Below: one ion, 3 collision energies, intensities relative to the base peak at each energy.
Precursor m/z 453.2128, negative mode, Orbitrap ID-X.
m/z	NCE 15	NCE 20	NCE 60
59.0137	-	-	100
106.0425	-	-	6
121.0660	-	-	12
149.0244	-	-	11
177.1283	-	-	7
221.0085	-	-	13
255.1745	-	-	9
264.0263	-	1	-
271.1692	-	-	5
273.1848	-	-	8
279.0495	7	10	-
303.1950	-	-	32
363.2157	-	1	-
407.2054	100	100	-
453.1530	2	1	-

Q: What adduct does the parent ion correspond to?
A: [M+HCOO]-
Q: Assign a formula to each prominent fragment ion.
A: 303.1950 C19H27O3-, 149.0244 C8H5O3-, 121.0660 C8H9O-, 59.0137 C2H3O2-
Q: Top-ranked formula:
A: C22H32O7
Q: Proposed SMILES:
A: CC(=O)OC1C(O)C2C(C)C3=CC(=O)OC3(O)CC2C2(C)CCCC(C)(CO)C12
